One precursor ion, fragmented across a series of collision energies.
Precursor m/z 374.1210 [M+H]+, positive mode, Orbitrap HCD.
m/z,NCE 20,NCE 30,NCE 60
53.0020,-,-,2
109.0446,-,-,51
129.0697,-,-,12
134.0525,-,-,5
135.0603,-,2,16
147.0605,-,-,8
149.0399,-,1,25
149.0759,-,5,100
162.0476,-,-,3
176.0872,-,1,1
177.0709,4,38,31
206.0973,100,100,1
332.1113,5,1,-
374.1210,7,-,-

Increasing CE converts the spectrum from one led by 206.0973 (C12H13FNO+) to one led by 149.0759 (C10H10F+).
Formula: C20H20FNO3S
Smiles: CC(=O)Oc1cc2c(s1)CCN(C(C(=O)C1CC1)c1ccccc1F)C2
Name: Prasugrel
